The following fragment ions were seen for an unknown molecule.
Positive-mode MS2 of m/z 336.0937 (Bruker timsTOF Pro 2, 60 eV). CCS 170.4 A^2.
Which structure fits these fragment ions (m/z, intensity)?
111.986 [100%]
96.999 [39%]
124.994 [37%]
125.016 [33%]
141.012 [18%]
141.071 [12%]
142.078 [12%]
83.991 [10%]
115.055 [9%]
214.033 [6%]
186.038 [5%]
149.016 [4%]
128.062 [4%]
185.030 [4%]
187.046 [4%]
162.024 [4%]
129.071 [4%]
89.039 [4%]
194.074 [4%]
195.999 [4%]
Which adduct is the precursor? [M+H]+. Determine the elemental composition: C16H18ClN3OS. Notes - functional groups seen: amide; primary amine; benzene ring; pyrrolidine; thiazole; aryl chloride. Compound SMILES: NCc1nc(C(=O)N2CCCC2Cc2ccccc2Cl)cs1.
